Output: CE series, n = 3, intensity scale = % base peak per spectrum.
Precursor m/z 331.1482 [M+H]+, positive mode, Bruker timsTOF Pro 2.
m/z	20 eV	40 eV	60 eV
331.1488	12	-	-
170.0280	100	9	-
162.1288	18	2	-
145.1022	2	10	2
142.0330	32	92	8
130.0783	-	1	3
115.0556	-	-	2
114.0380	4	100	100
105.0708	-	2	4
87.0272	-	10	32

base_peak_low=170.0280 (C7H8NO2S+); base_peak_high=114.0380 (C5H8NS+)
Which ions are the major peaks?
170.0280 C7H8NO2S+; 162.1288 C11H16N+; 142.0330 C6H8NOS+; 114.0380 C5H8NS+
Formula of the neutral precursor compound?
C18H22N2O2S
Enter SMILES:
Cc1ccccc1C1CCCN1C(=O)Cn1c(C)c(C)sc1=O
